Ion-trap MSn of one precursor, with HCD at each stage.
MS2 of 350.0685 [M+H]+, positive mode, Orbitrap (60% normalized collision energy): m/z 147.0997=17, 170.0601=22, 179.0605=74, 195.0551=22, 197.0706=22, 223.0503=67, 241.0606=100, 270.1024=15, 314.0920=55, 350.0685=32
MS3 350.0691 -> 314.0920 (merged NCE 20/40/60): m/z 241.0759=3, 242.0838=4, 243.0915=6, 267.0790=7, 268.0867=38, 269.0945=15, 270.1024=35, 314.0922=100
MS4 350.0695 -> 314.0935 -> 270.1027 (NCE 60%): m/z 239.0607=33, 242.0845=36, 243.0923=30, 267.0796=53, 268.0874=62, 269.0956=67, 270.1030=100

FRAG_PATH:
C19H13ClN3O2+ -(ClH)-> C19H12N3O2+ -(CO2)-> C18H12N3+
formula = C19H12ClN3O2
smiles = O=C(O)c1ccc2c(c1)nc(Nc1cccc(Cl)c1)c1ccncc12
name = Silmitasertib
